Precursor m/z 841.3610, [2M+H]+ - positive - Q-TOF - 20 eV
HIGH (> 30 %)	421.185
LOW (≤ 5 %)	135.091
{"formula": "C21H23F3N4O2", "smiles": "c12c(cnn1C)C(NC(=O)C1CC(=O)N(Cc3cccc(C(F)(F)F)c3)C1)CCC2"}
